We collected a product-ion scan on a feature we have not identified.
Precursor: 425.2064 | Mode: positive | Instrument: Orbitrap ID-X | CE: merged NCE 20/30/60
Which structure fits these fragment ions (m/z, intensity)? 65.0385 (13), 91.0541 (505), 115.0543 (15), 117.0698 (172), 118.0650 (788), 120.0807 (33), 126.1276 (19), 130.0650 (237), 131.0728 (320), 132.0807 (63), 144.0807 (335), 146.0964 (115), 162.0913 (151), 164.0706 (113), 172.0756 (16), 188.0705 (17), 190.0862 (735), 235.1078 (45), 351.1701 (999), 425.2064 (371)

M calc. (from [M+H]+): 425.2064 - 1.0073 = 424.1991 Da
Only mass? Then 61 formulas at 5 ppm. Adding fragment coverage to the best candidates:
C19H29ClN6O3 +0.4 ppm, 100%
C18H29N6O4P +0.8 ppm, 100%
C24H28N2O5 -1.6 ppm, 100%
Candidate C24H28N2O5 preferred (-1.6 ppm, RDBE 12); candidates such as C19H29ClN6O3 achieve the same coverage only with more heteroatom kinds.
Here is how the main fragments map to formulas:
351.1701 C21H23N2O3+, loss of C3H6O2
190.0862 C11H12NO2+, loss of C13H17NO3
162.0913 C10H12NO+, loss of C14H17NO4
144.0807 C10H10N+, loss of C14H19NO5
131.0728 C9H9N+, loss of C15H20NO5
130.0650 C9H8N+, loss of C15H21NO5
118.0650 C8H8N+, loss of C16H21NO5
117.0698 C9H9+, loss of C15H20N2O5
91.0541 C7H7+, loss of C17H22N2O5; benzyl/tropylium
These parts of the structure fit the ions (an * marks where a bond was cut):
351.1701 *C(CCc1ccccc1)NC1CCc2ccccc2N(CC(=O)O)C1=O
190.0862 *COC(=O)C(CCc1ccccc1)N*
162.0913 *NC(CCc1ccccc1)C(*)=O
131.0728 *NC(*)CCc1ccccc1
Answer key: benazepril (C24H28N2O5); SMILES CCOC(=O)C(CCc1ccccc1)NC1CCc2ccccc2N(CC(=O)O)C1=O
Chemical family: Organic acids and derivatives > Carboxylic acids and derivatives > Amino acids, peptides, and analogues
